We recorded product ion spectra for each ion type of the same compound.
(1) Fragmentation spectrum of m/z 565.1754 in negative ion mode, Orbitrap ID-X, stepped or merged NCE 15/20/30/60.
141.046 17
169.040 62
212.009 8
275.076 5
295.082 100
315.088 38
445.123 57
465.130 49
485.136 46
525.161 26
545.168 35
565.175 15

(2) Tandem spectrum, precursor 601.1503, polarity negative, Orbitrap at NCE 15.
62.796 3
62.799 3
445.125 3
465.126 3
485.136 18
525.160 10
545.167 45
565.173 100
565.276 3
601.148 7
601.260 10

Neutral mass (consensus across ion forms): 566.1827 from 565.1754 as [M-H]-; 566.1809 from 601.1503 as [M+Cl]-
- So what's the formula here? C27H25F3N8OS
- Key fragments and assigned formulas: from the [M+Cl]- precursor, 565.173 C27H24F3N8OS-, 545.167 C27H23F2N8OS-, 525.160 C27H22FN8OS-
- Connectivity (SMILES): N#Cc1cc2cc(CN3CCC(Nc4ncnc5sc(CC(F)(F)F)cc45)CC3)c(O)cc2n1Cc1cn[nH]c1
